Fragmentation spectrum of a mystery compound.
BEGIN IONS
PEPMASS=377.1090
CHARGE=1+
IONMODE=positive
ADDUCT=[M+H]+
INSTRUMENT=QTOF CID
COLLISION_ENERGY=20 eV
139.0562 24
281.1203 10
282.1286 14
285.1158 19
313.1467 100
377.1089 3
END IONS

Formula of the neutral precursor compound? C17H17FN4O3S. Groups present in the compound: sulfone; methoxy; benzene ring; pyridine; aryl fluoride. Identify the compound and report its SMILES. CCn1c(-c2ccccn2)nnc1S(=O)(=O)Cc1ccc(OC)c(F)c1. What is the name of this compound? 2-{4-ethyl-5-[(3-fluoro-4-methoxyphenyl)methanesulfonyl]-4H-1,2,4-triazol-3-yl}pyridine.
